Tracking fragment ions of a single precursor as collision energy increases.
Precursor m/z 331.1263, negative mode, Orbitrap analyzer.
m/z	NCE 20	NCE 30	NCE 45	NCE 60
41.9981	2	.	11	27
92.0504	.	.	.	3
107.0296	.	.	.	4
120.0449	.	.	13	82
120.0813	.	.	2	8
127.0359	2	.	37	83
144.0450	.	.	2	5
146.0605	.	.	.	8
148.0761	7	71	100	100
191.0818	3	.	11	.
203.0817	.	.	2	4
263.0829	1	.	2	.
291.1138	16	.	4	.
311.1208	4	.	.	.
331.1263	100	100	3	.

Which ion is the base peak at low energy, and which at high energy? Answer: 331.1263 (C18H17F2N2O2-) and 148.0761 (C9H10NO-), respectively.
1. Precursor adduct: [M-H]-
2. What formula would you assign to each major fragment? 291.1138 C18H15N2O2-, 191.0818 C10H11N2O2-, 148.0761 C9H10NO-, 127.0359 C7H5F2-, 120.0449 C7H6NO-, 41.9981 CNO-
3. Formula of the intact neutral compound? C18H18F2N2O2
4. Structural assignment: O=C(NCCc1cccc(F)c1F)c1cc(=O)[nH]c2c1CCCC2
